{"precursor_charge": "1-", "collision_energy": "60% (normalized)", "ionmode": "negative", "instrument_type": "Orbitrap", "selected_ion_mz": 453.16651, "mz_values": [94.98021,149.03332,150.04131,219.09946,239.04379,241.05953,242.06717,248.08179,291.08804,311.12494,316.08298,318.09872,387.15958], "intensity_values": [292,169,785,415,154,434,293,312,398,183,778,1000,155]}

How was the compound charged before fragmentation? [M-H]-
Candidate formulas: C18H32Cl2N4O5 (-2.6 ppm), C25H22N6O3 (-3.4 ppm), C19H36Cl2N4S2 (-4.5 ppm); 122 CHNOPSFCl formulas within 5 ppm
What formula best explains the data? C25H22N6O3
Interpret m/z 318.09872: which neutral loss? C8H9NO
Exam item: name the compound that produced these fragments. Tirabrutinib
Molecular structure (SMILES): C1CC(n2c(=O)n(-c3ccc(Oc4ccccc4)cc3)c3c(N)ncnc32)CN1C(=O)C#CC
